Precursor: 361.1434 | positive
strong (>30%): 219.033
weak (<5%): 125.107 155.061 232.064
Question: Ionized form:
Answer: [M+H]+
Question: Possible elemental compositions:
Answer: C18H21ClN4O2 (+2.3 ppm), C13H29O7PS (-2.9 ppm), C14H27Cl2FN2O3 (-6.0 ppm), C12H21F4N4O2P (+6.4 ppm); 93 CHNOPSFCl formulas within 10 ppm
Question: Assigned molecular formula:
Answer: C18H21ClN4O2
Question: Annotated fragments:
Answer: 219.033 C11H8ClN2O+, 155.061 C10H7N2+
Question: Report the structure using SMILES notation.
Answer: c1(C)cn(-c2ccccc2Cl)nc1C(=O)N1CCCC(C(=O)NC)C1
Question: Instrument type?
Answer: Bruker timsTOF Pro 2
Question: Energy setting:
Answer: 40 eV
Question: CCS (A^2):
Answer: 183.0
